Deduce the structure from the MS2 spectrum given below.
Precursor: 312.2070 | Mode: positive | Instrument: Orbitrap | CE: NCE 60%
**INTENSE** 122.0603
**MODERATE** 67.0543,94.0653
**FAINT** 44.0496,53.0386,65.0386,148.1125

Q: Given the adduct [M+H]+, what is the neutral mass? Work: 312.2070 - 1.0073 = 311.1997 Da.
7 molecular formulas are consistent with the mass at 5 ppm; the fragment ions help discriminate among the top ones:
C19H25N3O -0.1 ppm, 100%
C11H27ClFN7 -1.0 ppm, 81%
C9H23F2N9O +1.2 ppm, 13%
C16H26FN3O2 -3.8 ppm, 100%
C12H22FN9 +4.8 ppm, 20%
Coverage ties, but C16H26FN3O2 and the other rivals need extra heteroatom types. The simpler C19H25N3O is right (-0.1 ppm; RDBE 9).
Taking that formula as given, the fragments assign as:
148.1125 C10H14N+, loss of C9H12N2O
122.0603 C7H8NO+, loss of C12H18N2
94.0653 C6H8N+, loss of C13H18N2O
53.0386 C4H5+, loss of C15H21N3O
Which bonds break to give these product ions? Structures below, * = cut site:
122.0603 *C(=O)c1cc(C)[nH]c1C
94.0653 *c1cc(C)[nH]c1C
Final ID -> CCc1ccc(C2CN(C(=O)c3cc(C)[nH]c3C)CCN2)cc1 | C19H25N3O
